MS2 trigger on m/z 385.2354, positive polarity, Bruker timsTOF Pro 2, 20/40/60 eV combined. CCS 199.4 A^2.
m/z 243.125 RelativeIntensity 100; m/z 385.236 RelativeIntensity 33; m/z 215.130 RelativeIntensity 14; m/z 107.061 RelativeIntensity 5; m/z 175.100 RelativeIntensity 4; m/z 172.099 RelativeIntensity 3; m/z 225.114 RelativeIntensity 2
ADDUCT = [M+H]+
CANDIDATE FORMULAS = C15H31F3N6S (-0.5 ppm), C20H28N6O2 (+2.0 ppm), C17H38ClN2O3P (-7.1 ppm); 51 CHNOPSFCl formulas within 10 ppm
FORMULA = C20H28N6O2
FRAGMENTS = 243.125 C13H15N4O+, 215.130 C12H15N4+, 107.061 C6H7N2+
GROUPS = amide; piperidine; pyrazole; pyrimidine
SMILES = Cc1cc(C)nc(-n2cc(C(=O)N3CCC(CC(N)=O)CC3)c(C(C)C)n2)n1
